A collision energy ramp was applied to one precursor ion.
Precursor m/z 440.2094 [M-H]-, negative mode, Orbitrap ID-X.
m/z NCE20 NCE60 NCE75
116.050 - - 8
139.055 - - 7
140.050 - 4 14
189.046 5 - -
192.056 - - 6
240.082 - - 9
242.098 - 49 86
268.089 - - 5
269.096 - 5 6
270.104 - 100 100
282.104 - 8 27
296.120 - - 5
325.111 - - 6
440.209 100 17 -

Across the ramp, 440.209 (C26H26N5O2-) is the base peak at the low end and 270.104 (C18H12N3-) at the high end.
{"fragments": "282.104 C19H12N3-; 270.104 C18H12N3-", "formula": "C26H27N5O2", "name": "N-[3-(MORPHOLIN-4-YL)PROPYL]-3,6-DIPHENYL-2H-PYRAZOLO[3,4-B]PYRIDINE-4-CARBOXAMIDE", "smiles": "O=C(NCCCN1CCOCC1)c1cc(-c2ccccc2)nc2n[nH]c(-c3ccccc3)c12"}
